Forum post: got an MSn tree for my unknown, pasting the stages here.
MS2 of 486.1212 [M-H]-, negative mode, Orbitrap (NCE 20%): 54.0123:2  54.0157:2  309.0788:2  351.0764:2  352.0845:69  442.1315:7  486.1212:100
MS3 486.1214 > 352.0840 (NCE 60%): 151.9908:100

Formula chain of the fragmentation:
C27H21ClN3O4- -(C8H6O2)-> C19H15ClN3O2-
FORMULA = C27H22ClN3O4
NAME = Nidufexor
SMILES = Cn1nc(C(=O)N(Cc2ccccc2)Cc2ccc(C(=O)O)cc2)c2c1-c1cc(Cl)ccc1OC2
